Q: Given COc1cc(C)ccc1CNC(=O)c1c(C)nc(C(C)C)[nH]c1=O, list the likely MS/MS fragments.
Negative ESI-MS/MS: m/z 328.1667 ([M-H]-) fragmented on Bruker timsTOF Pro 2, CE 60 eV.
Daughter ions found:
{"x": [79.0309, 107.0510, 109.0412, 122.0486, 122.0852, 132.0457, 134.0616, 135.0562, 149.0719, 150.0800, 151.0881, 176.0826], "rel_int": [41, 30, 16, 31, 100, 41, 21, 16, 22, 7, 65, 7]}
Collision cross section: 189.4
